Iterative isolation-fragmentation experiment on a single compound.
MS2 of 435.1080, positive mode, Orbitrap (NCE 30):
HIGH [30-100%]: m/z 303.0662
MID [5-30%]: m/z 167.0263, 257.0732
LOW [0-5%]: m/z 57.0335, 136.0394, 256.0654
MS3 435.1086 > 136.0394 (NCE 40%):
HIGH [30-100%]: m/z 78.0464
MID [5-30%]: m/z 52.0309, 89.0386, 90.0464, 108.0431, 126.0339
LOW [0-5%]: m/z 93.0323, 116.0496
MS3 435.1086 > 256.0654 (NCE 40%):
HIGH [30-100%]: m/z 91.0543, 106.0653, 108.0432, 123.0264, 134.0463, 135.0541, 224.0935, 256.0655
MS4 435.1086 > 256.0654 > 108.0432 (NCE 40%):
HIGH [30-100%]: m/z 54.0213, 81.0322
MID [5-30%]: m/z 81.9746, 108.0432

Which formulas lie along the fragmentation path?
C17H19N6O6S+ -(C10H13N5O4S)-> C7H6NO2+
C17H19N6O6S+ -(C5H9NO6)-> C12H10N5S+
- Precursor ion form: [M+H]+
- Determine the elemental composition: C17H18N6O6S
- What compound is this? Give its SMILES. c12nc(N)nc(SCc3ccc([N+](=O)[O-])cc3)c1ncn2C1OC(CO)C(O)C1O
- Exam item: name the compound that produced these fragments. NBTGR
